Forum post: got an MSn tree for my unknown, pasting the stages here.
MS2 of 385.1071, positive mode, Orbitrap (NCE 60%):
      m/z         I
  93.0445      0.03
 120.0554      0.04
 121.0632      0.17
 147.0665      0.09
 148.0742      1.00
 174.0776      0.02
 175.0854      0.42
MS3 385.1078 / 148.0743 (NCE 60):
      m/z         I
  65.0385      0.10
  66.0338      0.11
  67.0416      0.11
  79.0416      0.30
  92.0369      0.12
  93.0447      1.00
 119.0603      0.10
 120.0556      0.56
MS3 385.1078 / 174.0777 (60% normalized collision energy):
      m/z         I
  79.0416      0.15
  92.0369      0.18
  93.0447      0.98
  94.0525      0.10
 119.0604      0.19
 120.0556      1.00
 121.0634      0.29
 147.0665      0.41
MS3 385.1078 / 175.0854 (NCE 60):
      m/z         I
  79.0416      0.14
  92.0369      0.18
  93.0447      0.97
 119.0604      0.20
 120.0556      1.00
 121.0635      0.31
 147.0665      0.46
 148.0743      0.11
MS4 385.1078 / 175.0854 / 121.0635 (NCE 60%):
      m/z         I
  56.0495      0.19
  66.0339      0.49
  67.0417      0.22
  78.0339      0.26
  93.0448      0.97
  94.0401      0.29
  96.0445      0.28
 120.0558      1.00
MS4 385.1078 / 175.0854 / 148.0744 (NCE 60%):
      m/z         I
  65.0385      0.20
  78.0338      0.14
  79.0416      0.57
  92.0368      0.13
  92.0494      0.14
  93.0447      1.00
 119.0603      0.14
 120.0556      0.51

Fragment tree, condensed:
C17H17N6O3S+, minus C9H9NO3S gives C8H8N5+
C17H17N6O3S+, minus C9H8NO3S gives C8H9N5+, minus C2H2N2 gives C6H7N3+
C17H17N6O3S+, minus C9H8NO3S gives C8H9N5+, minus CHN gives C7H8N4+
Adduct	[M+H]+
Formula	C17H16N6O3S
Smiles	Cn1cnnc1-c1cncc(NS(=O)(=O)c2ccc3c(c2)CCC(=O)N3)c1
